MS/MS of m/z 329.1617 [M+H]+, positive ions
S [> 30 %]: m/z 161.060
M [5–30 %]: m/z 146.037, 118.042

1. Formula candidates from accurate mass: C11H26Cl2N6O (-0.3 ppm), C17H20N4O3 (+2.7 ppm), C13H28O7S (-3.5 ppm); 43 CHNOPSFCl formulas within 10 ppm
2. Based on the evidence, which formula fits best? C17H20N4O3
3. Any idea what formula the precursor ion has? C17H21N4O3+
4. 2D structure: c12cc(OC)ccc1oc(CN1CCOC(c3nncn3C)C1)c2
5. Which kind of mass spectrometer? Bruker timsTOF Pro 2
6. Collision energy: 40 eV
7. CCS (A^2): 177.2
